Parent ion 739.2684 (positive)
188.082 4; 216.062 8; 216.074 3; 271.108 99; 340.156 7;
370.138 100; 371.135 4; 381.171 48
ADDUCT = [2M+H]+
NEUTRAL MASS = 369.1300
FORMULA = C17H18F3N3O3
PRECURSOR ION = C34H37F6N6O6+
GROUPS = amide; benzene ring; trifluoromethyl
SMILES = Cc1noc(C)c1C(=O)N(C)Cc1ccc(C(=O)NCC(F)(F)F)cc1
INSTRUMENT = Bruker timsTOF Pro 2
COLLISION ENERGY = 40 eV
CCS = 256.9
